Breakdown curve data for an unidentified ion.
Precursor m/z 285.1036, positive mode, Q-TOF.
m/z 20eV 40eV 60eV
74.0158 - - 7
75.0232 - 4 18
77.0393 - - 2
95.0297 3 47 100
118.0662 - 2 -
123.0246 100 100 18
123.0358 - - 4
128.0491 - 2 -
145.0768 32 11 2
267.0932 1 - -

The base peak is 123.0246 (C7H4FO+) when the collision energy is low and 95.0297 (C6H4F+) when it is high.
1. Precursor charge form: [M+H]+
2. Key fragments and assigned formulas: 123.0246 C7H4FO+; 95.0297 C6H4F+; 75.0232 C6H3+
3. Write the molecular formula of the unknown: C16H13FN2O2
4. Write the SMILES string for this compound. c1(F)ccc(C(=O)N2CCNC(=O)c3ccccc32)cc1
5. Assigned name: 1-(4-fluorobenzoyl)-2,3,4,5-tetrahydro-1H-1,4-benzodiazepin-5-one
